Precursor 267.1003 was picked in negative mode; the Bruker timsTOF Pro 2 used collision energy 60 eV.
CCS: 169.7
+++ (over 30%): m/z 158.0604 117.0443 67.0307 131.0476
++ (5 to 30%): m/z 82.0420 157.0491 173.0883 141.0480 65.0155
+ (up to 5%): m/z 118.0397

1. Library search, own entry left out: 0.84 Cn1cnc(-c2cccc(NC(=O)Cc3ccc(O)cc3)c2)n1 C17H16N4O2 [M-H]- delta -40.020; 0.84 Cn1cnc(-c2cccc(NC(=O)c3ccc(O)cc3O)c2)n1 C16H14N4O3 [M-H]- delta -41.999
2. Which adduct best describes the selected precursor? [M-H]-
3. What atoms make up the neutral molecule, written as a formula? C13H12N6O
4. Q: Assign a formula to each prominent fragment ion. 157.0491 C8H5N4-; 67.0307 C3H3N2-; 65.0155 C3HN2-
5. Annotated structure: c1(-c2cccc(NC(=O)c3cc[nH]n3)c2)ncn(C)n1
